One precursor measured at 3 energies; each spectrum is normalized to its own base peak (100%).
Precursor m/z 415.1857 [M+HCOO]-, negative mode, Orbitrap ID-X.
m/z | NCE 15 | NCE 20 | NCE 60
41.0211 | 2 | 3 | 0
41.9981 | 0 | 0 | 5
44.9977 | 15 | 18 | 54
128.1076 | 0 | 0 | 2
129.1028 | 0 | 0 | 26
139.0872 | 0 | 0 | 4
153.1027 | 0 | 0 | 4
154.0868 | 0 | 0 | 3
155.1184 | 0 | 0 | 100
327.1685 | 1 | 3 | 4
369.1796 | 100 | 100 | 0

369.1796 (C19H24F3N2O2-) is most intense at low collision energy but is overtaken by 155.1184 (C8H15N2O-) at high collision energy.
Proposed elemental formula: C19H25F3N2O2. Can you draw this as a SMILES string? CCC(C)C(NC(C)=O)C(=O)NC1CC(c2ccc(C(F)(F)F)cc2)C1.
